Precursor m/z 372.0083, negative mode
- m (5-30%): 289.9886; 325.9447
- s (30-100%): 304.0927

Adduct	[M+Cl]-
Neutral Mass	337.0385
Formula	C15H13Cl2N3O2
Rdbe	10
Groups	ester; nitrile; benzene ring; indole; aryl chloride
Smiles	CCOC(=O)c1c(C(C#N)=CN)c2ccc(Cl)c(Cl)c2n1C
Name	KH-CB19
Instrument	Orbitrap ID-X
Collision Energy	15% (normalized)
